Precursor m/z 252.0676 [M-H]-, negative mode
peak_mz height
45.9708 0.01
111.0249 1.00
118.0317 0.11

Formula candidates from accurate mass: C9H17Cl2N3O (0.0 ppm), C12H12FNO4 (-0.6 ppm), C13H13F2NS (+4.7 ppm), C10H11F4NO2 (+9.0 ppm); 22 CHNOPSFCl formulas within 10 ppm
Which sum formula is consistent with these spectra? C12H12FNO4
Mass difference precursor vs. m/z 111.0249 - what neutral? C6H7NO3
Substructure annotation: carboxylic acid; amide; benzene ring; aryl fluoride
Structure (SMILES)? O=C(COc1ccccc1F)NC1(C(=O)O)CC1
Instrument: Bruker timsTOF Pro 2
Energy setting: 60 eV
CCS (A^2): 240.4
